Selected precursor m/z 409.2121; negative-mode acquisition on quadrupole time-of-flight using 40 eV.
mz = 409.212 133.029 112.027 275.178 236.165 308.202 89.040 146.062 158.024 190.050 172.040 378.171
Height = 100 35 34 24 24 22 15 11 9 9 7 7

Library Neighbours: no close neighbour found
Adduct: [M-H]-
Neutral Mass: 410.2206
Formula: C24H30N2O4
Name: N-methyl-2-{N-[(3-methyladamantan-1-yl)methyl]-1-(2-oxo-2,3-dihydro-1-benzofuran-7-yl)formamido}acetamide
Smiles: CNC(=O)CN(CC12CC3CC(CC(C)(C3)C1)C2)C(=O)c1cccc2c1OC(=O)C2
